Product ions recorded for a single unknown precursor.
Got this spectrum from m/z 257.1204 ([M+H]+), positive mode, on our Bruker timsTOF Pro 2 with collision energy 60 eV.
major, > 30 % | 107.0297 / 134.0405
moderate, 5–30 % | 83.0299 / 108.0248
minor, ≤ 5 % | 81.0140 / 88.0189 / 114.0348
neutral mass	256.1124
precursor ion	C14H14FN4+
fragments	134.0405 C8H5FN+, 107.0297 C7H4F+
formula	C14H13FN4
rdbe	10
groups	tertiary amine; nitrile; benzene ring; pyrazole; aryl fluoride
smiles	N#Cc1ccc(CN2CC(n3cccn3)C2)c(F)c1
